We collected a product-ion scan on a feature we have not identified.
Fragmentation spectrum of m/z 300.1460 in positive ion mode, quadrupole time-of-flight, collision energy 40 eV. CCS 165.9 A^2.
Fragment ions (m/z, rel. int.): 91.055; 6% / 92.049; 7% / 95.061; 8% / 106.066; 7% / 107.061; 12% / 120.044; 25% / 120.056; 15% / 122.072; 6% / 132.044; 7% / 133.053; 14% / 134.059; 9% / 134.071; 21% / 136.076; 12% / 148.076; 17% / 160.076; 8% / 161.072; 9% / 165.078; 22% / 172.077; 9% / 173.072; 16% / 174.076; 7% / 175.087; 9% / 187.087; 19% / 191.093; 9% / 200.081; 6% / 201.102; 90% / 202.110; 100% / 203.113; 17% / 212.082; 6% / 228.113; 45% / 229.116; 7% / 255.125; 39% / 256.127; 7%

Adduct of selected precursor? [M+H]+. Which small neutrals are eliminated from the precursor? CH3NO (formamide (or NH3 + CO)) to 255.125. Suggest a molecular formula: C15H17N5O2. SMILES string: NC(=O)c1cncc(N2CCN(c3ccccc3O)CC2)n1.
